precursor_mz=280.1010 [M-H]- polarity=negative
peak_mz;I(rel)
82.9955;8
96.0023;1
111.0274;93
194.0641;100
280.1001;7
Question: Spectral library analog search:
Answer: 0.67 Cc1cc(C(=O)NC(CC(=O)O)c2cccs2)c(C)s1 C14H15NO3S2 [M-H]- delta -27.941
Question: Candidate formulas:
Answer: C12H21F2NS2 (-0.3 ppm), C14H19NO3S (-1.0 ppm), C9H20ClN5OS (+2.0 ppm); 22 CHNOPSFCl formulas within 10 ppm
Question: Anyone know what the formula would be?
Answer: C14H19NO3S
Question: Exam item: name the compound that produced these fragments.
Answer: 3-[N-cyclopropyl-1-(3-ethylthiophen-2-yl)formamido]-2-methylpropanoic acid
Question: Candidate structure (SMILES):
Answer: CCc1ccsc1C(=O)N(CC(C)C(=O)O)C1CC1
Question: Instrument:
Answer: Bruker timsTOF Pro 2
Question: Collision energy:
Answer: stepped 20/40/60 eV
Question: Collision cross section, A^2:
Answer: 175.6
